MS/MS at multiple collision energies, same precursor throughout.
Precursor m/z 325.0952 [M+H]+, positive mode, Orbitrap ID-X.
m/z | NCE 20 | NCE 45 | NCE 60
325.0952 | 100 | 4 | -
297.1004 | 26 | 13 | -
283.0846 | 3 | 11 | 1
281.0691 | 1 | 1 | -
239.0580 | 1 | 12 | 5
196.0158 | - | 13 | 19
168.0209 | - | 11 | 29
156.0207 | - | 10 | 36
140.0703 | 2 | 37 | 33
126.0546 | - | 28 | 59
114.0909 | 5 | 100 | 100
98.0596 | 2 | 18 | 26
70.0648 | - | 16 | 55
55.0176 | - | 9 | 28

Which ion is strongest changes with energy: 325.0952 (C15H18ClN2O4+) at the low end, 114.0909 (C6H12NO+) at the high end.
- Formula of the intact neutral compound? C15H17ClN2O4
- Top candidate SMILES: COc1ccc(N2C(=O)CC(N3CCOCC3)C2=O)cc1Cl
